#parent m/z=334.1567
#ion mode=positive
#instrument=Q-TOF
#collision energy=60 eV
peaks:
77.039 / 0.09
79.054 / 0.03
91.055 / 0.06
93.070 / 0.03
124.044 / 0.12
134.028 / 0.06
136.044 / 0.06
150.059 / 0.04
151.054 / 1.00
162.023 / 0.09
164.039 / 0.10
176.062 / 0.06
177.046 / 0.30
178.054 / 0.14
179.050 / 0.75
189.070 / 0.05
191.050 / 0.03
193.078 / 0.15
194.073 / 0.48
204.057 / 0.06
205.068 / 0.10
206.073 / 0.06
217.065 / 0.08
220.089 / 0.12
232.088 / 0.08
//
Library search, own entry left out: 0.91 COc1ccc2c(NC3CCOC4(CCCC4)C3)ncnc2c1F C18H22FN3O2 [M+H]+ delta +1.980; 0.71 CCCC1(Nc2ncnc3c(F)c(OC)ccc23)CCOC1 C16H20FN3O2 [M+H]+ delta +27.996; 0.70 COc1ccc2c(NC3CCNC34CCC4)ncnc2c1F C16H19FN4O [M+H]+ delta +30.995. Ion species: [M+H]+. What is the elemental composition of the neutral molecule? C17H20FN3O3. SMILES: COc1ccc2c(NC3CCOC4(CCOC4)C3)ncnc2c1F.
